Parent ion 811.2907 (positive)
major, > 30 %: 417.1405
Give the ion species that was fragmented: [2M+Na]+
Empirical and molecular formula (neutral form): C20H21F3N2O3
Equivalents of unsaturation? 10
Instrument: Bruker timsTOF Pro 2
Energy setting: 60 eV
CCS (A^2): 271.1
